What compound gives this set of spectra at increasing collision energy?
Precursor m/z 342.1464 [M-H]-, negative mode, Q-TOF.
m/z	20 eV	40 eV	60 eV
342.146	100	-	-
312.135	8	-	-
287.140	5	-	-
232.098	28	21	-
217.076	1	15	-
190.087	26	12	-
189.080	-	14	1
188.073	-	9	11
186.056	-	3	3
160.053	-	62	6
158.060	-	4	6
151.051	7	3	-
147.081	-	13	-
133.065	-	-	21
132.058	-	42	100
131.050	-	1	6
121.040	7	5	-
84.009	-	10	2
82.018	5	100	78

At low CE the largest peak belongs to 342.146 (C18H20N3O4-); by high CE, 132.058 (C7H6N3-) is largest.
fragments: 232.098 C13H14NO3-, 190.087 C11H12NO2-, 189.080 C11H11NO2-, 188.073 C11H10NO2-, 160.053 C8H6N3O-, 147.081 C10H11O-, 133.065 C9H9O-, 132.058 C7H6N3-
formula: C18H21N3O4
smiles: O=C(NC1COCC1Oc1cn[nH]c1)c1ccc(OC)c(C2CC2)c1
